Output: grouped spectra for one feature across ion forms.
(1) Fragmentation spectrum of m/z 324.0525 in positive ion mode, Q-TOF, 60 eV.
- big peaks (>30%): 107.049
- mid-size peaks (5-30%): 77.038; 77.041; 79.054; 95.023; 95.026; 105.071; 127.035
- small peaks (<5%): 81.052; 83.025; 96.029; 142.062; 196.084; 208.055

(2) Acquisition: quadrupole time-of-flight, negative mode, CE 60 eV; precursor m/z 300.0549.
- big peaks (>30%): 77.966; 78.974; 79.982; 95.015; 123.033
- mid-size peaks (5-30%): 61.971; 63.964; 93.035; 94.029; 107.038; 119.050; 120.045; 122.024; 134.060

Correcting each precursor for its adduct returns 301.0633 from 324.0525 as [M+Na]+, 301.0622 from 300.0549 as [M-H]-.
1. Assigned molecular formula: C12H15NO6S
2. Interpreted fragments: from the [M-H]- precursor, 93.035 C6H5O-, 79.982 H2NO2S-, 78.974 HNO2S-, 77.966 NO2S-, 63.964 O2S-
3. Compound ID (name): 3-(3,4-dihydro-2H-1,5-benzodioxepine-7-sulfonamido)propanoic acid
4. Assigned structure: O=S(=O)(NCCC(=O)O)c1ccc2c(c1)OCCCO2
